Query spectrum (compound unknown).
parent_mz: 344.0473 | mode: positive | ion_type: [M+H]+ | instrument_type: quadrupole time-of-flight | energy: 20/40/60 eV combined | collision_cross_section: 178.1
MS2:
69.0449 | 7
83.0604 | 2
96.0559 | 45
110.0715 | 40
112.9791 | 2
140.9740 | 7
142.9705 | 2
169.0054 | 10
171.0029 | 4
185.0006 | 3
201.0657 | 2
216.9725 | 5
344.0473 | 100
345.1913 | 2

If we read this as [M+H]+, the neutral should be 344.0473 - 1.0073 = 343.0400 Da.
formula_candidates=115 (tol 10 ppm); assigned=C13H14ClN3O4S; error=+1.9 ppm; rdbe=8
Formulas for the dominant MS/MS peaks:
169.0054 C8H6ClO2+, loss of C5H9N3O2S
140.9740 C6H2ClO2+, loss of C7H13N3O2S
110.0715 C5H8N3+, loss of C8H7ClO4S
96.0559 C4H6N3+, loss of C9H9ClO4S
69.0449 C3H5N2+, loss of C10H10ClNO4S
Identification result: 7-chloro-N-(1-ethyl-1H-pyrazol-4-yl)-2,3-dihydro-1,4-benzodioxine-6-sulfonamide (C13H14ClN3O4S) with SMILES CCn1cc(NS(=O)(=O)c2cc3c(cc2Cl)OCCO3)cn1.
